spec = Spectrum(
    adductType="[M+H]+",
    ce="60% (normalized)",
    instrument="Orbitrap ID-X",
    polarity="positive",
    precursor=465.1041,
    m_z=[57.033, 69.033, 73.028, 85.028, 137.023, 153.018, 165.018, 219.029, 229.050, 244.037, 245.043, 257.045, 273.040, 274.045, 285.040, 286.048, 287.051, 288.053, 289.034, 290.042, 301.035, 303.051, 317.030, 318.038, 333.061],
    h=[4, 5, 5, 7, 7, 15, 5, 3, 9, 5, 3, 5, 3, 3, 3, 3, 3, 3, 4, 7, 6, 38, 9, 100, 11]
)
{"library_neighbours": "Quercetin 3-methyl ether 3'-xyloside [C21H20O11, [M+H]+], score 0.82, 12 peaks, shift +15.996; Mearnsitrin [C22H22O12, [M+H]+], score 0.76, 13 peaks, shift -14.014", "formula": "C21H20O12", "neutral_losses": "C5H8O4 (an anhydropentose) to 333.061; C6H10O5 (an anhydrohexose) to 303.051", "class": "Flavonoids / Flavonoid glycosides", "smiles": "C(O)C1OC(Oc2cc(-c3oc4cc(O)cc(O)c4c(=O)c3O)ccc2O)C(O)C(O)C1O", "name": "quercetin-3'-glucoside"}
